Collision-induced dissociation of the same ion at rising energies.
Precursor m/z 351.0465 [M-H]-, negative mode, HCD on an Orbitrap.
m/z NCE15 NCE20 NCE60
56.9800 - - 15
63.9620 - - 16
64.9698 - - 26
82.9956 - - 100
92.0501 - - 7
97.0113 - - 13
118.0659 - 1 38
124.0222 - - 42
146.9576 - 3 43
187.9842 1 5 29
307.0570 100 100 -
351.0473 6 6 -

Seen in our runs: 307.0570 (C14H15N2O2S2-) tops the low-energy scan, 82.9956 (C4H3S-) tops the high-energy scan.
From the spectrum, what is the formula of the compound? C15H16N2O4S2. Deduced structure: O=C(O)c1cc(S(=O)(=O)N2CCN(c3ccccc3)CC2)cs1.
